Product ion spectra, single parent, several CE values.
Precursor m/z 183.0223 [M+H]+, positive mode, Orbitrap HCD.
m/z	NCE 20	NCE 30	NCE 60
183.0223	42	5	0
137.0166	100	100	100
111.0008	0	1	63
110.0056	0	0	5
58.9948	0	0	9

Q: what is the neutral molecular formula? C7H6N2O2S
Proposed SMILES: [n+]12ccsc1[nH]c(CC(=O)[O-])c2
